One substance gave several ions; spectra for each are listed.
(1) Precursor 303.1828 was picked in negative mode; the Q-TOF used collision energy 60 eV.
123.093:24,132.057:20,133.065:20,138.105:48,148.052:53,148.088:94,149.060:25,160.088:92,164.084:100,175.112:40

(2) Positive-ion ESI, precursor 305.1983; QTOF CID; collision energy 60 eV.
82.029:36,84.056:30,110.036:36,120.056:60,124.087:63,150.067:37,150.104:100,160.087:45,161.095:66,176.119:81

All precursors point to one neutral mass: 304.1901 from 303.1828 as [M-H]-, 304.1910 from 305.1983 as [M+H]+.
{"formula": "C16H24N4O2", "fragments": "from the [M+H]+ precursor, 176.119 C10H14N3+; 150.104 C8H12N3+; 82.029 C4H4NO+", "smiles": "Cc1cnoc1C(=O)Nc1cc(C(C)(C)C)nn1C(C)(C)C"}
